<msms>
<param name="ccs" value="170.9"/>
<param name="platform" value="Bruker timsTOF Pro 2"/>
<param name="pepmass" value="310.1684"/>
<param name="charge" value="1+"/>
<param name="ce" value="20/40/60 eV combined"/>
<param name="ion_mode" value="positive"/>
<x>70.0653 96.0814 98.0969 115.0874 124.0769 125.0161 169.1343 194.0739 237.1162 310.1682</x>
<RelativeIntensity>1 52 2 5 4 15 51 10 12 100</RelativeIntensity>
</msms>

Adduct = [M+H]+
Neutral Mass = 309.1608
Precursor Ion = C16H25ClN3O+
Diagnostic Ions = 125.0161 = chlorobenzyl
Formula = C16H24ClN3O
Smiles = CN(C)C(=O)CN1CCC(NCc2ccccc2Cl)CC1
